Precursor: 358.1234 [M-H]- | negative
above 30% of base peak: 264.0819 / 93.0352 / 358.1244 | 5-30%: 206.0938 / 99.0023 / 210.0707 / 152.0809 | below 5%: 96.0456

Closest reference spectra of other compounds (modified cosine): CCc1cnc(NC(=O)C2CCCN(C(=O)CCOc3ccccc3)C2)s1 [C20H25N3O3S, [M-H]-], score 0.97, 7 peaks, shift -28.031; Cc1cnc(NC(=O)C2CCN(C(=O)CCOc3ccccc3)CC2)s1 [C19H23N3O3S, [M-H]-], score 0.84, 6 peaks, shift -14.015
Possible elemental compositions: C18H21N3O3S (+0.9 ppm), C19H14FN7 (+3.4 ppm), C23H18FNO2 (-4.1 ppm), C18H18FN3O4 (+7.1 ppm), C20H19F2NO3 (-7.3 ppm); 79 CHNOPSFCl formulas within 10 ppm
Write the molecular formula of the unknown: C18H21N3O3S
Main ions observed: 264.0819 C12H14N3O2S-, 210.0707 C9H12N3OS-, 99.0023 C3H3N2S-, 93.0352 C6H5O-
In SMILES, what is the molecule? O=C(Nc1nccs1)C1CCCN(C(=O)CCOc2ccccc2)C1
Instrument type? Bruker timsTOF Pro 2
Collision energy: stepped 20/40/60 eV
CCS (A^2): 184.9
